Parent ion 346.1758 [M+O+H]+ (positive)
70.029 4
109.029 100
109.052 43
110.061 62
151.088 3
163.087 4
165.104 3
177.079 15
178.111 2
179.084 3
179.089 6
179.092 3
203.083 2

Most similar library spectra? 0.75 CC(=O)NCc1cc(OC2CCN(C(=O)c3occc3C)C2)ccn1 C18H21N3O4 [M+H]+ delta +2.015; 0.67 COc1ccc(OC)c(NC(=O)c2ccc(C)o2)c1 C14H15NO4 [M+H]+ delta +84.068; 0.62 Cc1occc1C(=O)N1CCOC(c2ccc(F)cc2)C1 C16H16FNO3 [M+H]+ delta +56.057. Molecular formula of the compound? C18H23N3O3. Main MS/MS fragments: 177.079 C10H11NO2+; 163.087 C9H11N2O+; 110.061 C6H8NO+; 109.052 C6H7NO+; 109.029 C6H5O2+; 70.029 C3H4NO+. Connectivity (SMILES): Cc1ccoc1C(=O)N1CCC(Oc2ccnc(CN(C)C)c2)C1. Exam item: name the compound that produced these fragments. dimethyl[(4-{[1-(3-methylfuran-2-carbonyl)pyrrolidin-3-yl]oxy}pyridin-2-yl)methyl]amine. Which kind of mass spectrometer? Bruker timsTOF Pro 2. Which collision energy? 40 eV. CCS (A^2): 175.1.
